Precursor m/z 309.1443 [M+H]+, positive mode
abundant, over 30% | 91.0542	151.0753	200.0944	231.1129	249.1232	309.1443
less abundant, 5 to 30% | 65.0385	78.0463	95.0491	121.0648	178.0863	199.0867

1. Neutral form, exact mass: 308.1372
2. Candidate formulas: C13H22F2N2O2S (+0.1 ppm), C15H20N2O5 (-0.6 ppm), C18H25ClS (+1.5 ppm), C10H21ClN6O3 (+2.1 ppm); 15 CHNOPSFCl formulas within 5 ppm
3. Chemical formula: C15H20N2O5
4. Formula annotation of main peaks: 249.1232 C13H17N2O3+; 231.1129 C13H15N2O2+; 200.0944 C12H12N2O+; 199.0867 C12H11N2O+; 178.0863 C10H12NO2+; 151.0753 C9H11O2+; 91.0542 C7H7+; 78.0463 C6H6+
5. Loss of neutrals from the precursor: C2H4O2 (acetic acid) to 249.1232
6. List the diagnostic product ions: 91.0542 = benzyl/tropylium
7. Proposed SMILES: COc1cc(CN2CCNC(=O)C2CC(=O)O)cc(OC)c1
8. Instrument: Orbitrap ID-X, MSn scans merged into one pseudo-MS2
9. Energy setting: stepped or merged NCE 15/20/40/60
